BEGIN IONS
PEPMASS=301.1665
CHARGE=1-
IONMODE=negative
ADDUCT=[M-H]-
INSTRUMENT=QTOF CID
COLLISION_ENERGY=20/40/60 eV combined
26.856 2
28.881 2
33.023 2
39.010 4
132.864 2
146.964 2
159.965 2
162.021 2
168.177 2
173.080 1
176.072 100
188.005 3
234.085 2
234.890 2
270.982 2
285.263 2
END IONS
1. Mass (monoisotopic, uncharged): 302.1743
2. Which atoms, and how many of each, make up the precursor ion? C16H21N4O2-
3. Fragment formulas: 176.072 C10H10NO2-, 39.010 C2HN-
4. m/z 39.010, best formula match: C2HN-
5. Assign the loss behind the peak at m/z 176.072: C6H11N3
6. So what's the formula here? C16H22N4O2
7. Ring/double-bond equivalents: 8
8. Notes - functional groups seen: alcohol, urea, benzene ring, pyrazole
9. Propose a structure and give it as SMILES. CCc1cc(NC(=O)NC(CO)Cc2ccccc2)n(C)n1
10. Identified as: 3-(3-ethyl-1-methyl-1H-pyrazol-5-yl)-1-[(2S)-1-hydroxy-3-phenylpropan-2-yl]urea
